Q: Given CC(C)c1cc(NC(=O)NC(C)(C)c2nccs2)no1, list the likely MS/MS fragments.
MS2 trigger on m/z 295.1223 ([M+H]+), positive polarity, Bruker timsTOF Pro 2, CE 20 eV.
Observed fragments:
295.123 4 C13H19N4O2S+
170.093 12 C7H12N3O2+
153.067 29 C7H9N2O2+
143.065 6 C6H11N2S+
127.088 3 C6H11N2O+
126.038 100 C6H8NS+
CCS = 170.5
